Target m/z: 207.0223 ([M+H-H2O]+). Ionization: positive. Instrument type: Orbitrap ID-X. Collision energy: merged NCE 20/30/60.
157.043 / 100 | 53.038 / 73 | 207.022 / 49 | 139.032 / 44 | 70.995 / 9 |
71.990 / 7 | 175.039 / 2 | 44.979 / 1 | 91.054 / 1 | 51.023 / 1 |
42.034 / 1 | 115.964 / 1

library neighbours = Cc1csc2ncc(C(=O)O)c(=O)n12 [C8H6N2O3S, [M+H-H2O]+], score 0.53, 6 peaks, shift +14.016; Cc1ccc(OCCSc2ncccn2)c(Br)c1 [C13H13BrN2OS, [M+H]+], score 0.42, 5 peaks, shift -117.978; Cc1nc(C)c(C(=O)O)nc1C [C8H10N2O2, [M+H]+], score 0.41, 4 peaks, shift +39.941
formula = C9H8N2O3S
smiles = Cc1sc2ncc(C(=O)O)c(=O)n2c1C
